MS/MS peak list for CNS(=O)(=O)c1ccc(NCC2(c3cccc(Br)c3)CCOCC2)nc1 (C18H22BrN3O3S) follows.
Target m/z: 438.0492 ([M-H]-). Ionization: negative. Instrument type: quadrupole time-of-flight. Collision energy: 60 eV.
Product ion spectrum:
mz | Abund % | Annotation
78.919 | 100.0 | Br-
105.045 | 5.6 | C6H5N2-
134.069 | 2.7 | 
134.073 | 9.5 | 
198.030 | 2.3 | 
